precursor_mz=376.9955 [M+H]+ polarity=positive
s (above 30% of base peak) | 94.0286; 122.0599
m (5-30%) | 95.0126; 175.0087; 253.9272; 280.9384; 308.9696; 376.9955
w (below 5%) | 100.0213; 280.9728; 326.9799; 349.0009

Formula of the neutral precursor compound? C16H13BrN2O2S
Groups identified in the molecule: amide, benzene ring, furan, thiazole, aryl bromide
Tentative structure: CCN(C(=O)c1ccco1)c1nc(-c2ccc(Br)cc2)cs1
MS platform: Orbitrap ID-X
CE: NCE 30
